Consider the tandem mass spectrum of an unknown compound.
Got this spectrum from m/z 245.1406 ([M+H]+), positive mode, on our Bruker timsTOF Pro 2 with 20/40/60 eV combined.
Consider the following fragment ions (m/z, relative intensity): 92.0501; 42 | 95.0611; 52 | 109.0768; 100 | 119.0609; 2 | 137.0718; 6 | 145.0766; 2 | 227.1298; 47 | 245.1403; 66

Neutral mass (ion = [M+H]+): 245.1406 - 1.0073 = 244.1333 Da.
A 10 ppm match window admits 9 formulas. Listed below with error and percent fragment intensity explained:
C10H17FN4O2 -0.9 ppm, 98%
C11H21N2O2P -3.0 ppm, 80%
C13H16N4O +3.7 ppm, 100%
C12H21ClN2O -3.8 ppm, 60%
Chosen: C13H16N4O. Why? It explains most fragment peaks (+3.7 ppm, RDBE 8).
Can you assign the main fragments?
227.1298 C13H15N4+, loss of water (H2O)
137.0718 C7H9N2O+, loss of C6H8N2
109.0768 C6H9N2+, loss of C7H8N2O
95.0611 C5H7N2+, loss of C8H10N2O
92.0501 C6H6N+, loss of C7H11N3O
These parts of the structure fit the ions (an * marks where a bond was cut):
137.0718 *C(=O)CCc1cnn(C)c1
109.0768 *CCc1cnn(C)c1
95.0611 *Cc1cnn(C)c1
92.0501 *c1ncccc1C
Our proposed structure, Cc1cccnc1NC(=O)CCc1cnn(C)c1, matches the formula C13H16N4O.
